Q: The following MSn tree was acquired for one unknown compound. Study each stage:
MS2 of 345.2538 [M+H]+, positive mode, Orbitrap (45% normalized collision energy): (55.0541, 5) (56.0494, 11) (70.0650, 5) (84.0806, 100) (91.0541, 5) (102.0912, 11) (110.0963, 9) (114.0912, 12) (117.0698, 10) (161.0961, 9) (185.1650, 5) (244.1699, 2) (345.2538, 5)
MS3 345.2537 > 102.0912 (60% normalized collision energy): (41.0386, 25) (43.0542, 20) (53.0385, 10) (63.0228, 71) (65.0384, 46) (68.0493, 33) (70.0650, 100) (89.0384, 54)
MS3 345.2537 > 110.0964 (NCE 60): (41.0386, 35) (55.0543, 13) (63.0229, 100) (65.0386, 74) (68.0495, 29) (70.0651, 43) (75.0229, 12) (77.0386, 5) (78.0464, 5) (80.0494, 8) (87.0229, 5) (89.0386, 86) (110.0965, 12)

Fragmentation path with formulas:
C21H33N2O2+ -(C16H21NO)-> C5H12NO+
C21H33N2O2+ -(C14H21NO2)-> C7H12N+
formula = C21H32N2O2
smiles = C1CN(C(=O)CCCCc2ccccc2)CCC1N1CCC(OC)C1
